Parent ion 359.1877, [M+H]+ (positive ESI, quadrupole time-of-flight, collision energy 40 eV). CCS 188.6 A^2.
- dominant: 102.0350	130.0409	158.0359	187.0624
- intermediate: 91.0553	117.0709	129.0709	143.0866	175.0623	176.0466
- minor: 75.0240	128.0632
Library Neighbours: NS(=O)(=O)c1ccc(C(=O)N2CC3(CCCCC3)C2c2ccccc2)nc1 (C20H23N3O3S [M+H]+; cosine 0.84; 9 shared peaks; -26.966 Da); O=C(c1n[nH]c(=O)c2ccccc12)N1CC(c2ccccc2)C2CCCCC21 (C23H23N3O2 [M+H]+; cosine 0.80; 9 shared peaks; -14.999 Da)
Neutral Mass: 358.1794
Candidate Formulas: C16H32F2O2S2 (-2.1 ppm), C22H22N4O (+3.0 ppm), C18H28ClFN2O2 (-5.3 ppm); 58 CHNOPSFCl formulas within 10 ppm
Formula: C22H22N4O
Diagnostic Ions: 91.0553 = benzyl/tropylium
Smiles: O=C(c1nnc2ccccc2n1)N1CC2(CCCCC2)C1c1ccccc1
Name: 3-{1-phenyl-2-azaspiro[3.5]nonane-2-carbonyl}-1,2,4-benzotriazine
